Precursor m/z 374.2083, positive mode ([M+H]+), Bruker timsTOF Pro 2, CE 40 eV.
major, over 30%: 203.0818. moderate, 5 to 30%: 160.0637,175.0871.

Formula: C20H27N3O4
Smiles: CC1C(=O)Nc2cc(C(=O)N3CCOCC4(CCOCC4)C3)ccc2N1C
